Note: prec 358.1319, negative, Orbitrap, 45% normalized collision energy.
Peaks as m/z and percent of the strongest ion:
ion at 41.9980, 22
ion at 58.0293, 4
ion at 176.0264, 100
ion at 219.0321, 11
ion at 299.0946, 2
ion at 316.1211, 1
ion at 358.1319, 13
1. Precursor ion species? [M-H]-
2. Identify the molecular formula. C19H22ClN3O2
3. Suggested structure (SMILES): CC(=O)NC1CCC(NC(=O)c2cc(-c3ccc(Cl)cc3)c[nH]2)CC1
